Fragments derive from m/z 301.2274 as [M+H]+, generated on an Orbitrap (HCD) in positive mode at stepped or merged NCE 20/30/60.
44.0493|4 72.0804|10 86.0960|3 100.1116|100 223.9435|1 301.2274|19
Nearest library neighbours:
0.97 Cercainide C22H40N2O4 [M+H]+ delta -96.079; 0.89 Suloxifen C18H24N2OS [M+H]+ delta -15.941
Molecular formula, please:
C19H28N2O
What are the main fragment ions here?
100.1116 C6H14N+, 72.0804 C4H10N+, 44.0493 C2H6N+
Canonical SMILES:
O=C(Nc1c2c(cc3c1CCC3)CCC2)C(C)N(CC)CC
